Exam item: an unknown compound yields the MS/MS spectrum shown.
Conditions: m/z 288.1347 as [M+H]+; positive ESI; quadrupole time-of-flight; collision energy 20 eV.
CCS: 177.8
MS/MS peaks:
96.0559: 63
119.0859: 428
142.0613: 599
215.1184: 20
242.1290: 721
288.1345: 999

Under [M+H]+, neutral M equals 288.1347 - 1.0073 = 287.1274 Da.
How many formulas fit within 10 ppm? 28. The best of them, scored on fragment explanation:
C7H19ClFN7O2 +0.5 ppm, 64%
C15H17N3O3 +1.5 ppm, 100%
C9H18N7O2P +5.1 ppm, 100%
C8H14FN9O2 +6.9 ppm, 100%
C13H14FN7 -7.1 ppm, 66%
Coverage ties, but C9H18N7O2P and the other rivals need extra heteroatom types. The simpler C15H17N3O3 is right (+1.5 ppm; RDBE 9).
The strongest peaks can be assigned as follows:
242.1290 C14H16N3O+, loss of formic acid (or H2O + CO) (CH2O2)
142.0613 C5H8N3O2+, loss of C10H10O
119.0859 C9H11+, loss of C6H7N3O3
96.0559 C4H6N3+, loss of C11H12O3
Annotation: C(C(=O)O)n1cc(NC(=O)Cc2cc(C)cc(C)c2)cn1, C15H17N3O3
